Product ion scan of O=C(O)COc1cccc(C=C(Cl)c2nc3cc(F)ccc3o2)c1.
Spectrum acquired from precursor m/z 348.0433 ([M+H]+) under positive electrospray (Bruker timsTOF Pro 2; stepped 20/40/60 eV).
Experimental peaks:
**S (over 30%)** 348.044 260.027
**M (5 to 30%)** 238.067 225.059 254.062 226.066 209.064 288.023
CCS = 181.9
